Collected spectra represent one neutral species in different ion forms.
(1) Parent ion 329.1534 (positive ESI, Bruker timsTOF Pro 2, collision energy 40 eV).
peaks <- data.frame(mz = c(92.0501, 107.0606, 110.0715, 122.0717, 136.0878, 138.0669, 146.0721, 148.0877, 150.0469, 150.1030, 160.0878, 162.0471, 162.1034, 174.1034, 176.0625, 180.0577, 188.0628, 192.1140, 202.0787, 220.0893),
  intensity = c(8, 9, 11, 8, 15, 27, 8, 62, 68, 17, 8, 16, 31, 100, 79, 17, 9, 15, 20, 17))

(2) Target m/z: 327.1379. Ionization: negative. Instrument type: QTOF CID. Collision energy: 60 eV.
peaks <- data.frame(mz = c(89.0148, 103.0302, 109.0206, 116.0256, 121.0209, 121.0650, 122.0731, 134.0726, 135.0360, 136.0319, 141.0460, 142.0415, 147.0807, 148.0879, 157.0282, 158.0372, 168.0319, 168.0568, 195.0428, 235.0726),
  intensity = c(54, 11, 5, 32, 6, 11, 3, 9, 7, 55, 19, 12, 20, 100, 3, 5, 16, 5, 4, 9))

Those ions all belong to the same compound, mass 328.1461 from 329.1534 as [M+H]+, 328.1452 from 327.1379 as [M-H]-.
- Which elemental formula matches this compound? C16H17FN6O
- Top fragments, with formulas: from the [M+H]+ precursor, 220.0893 C11H11FN3O+, 202.0787 C11H9FN3+, 176.0625 C9H7FN3+, 150.0469 C7H5FN3+, 138.0669 C6H8N3O+
- Top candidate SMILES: N#Cc1cnc(NCC2CCC(c3nc(C4CC4)n[nH]3)O2)c(F)c1
- Name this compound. 6-({[(2R,5S)-5-(3-cyclopropyl-1H-1,2,4-triazol-5-yl)oxolan-2-yl]methyl}amino)-5-fluoropyridine-3-carbonitrile
